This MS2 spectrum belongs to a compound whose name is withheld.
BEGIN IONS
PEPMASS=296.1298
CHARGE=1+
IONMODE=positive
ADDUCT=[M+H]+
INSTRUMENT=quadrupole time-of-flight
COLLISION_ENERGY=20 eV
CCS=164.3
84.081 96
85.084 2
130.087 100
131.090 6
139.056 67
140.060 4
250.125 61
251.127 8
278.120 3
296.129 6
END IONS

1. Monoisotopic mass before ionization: 295.1220
2. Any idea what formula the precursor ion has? C15H19FNO4+
3. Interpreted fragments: 278.120 C15H17FNO3+; 250.125 C14H17FNO2+; 139.056 C8H8FO+; 130.087 C6H12NO2+; 84.081 C5H10N+
4. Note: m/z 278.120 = C15H17FNO3+
5. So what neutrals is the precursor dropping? H2O (water) to 278.120, CH2O2 (formic acid (or H2O + CO)) to 250.125
6. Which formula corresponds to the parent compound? C15H18FNO4
7. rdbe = 7
8. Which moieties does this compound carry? carboxylic acid; amide; methoxy; benzene ring; aryl fluoride
9. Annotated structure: COc1ccc(CC(=O)NC2(C(=O)O)CCCC2)cc1F
